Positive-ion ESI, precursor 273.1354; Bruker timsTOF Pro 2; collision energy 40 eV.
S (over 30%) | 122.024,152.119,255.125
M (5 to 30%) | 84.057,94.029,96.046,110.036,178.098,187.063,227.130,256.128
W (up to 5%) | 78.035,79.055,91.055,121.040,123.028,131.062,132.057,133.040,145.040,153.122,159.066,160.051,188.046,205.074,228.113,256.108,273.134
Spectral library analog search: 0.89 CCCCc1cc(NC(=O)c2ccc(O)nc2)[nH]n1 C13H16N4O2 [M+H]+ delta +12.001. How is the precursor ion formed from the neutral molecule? [M+H]+. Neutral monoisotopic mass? 272.1273. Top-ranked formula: C14H16N4O2. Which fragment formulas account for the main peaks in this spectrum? 255.125 C14H15N4O+, 187.063 C9H7N4O+, 152.119 C8H14N3+, 122.024 C6H4NO2+, 110.036 C4H4N3O+, 96.046 C5H6NO+, 94.029 C5H4NO+, 84.057 C3H6N3+. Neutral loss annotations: H2O (water) to 255.125. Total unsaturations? 9. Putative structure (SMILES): c1(NC(=O)c2ccc(O)nc2)cc(C2CCCC2)[nH]n1.
